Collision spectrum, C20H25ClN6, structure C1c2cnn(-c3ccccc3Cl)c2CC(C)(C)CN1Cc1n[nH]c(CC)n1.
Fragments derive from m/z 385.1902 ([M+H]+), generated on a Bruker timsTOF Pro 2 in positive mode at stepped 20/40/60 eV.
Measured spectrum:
m/z	Intensität
111.080	0.107
125.083	0.226
143.074	0.289
170.085	0.780
205.054	0.266
261.115	0.112
383.175	0.183
385.190	1.000
